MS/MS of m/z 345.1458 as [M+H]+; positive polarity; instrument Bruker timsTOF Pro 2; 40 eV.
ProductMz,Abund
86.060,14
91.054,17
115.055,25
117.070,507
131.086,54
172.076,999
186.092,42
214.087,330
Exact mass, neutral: 344.1372. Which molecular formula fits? C18H20N2O5. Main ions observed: 214.087 C13H12NO2+; 186.092 C12H12NO+; 172.076 C11H10NO+. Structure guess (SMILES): Cc1ccc(-c2cnc(CCC(=O)N3CCOCC3C(=O)O)o2)cc1.
